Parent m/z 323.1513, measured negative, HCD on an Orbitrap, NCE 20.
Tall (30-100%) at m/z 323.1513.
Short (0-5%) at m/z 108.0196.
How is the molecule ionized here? [M-H]-
Q: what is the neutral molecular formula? C18H20N4O2
Compound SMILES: O=C(Cn1ccc2ccccc21)Nc1cnn(C2CCOCC2)c1
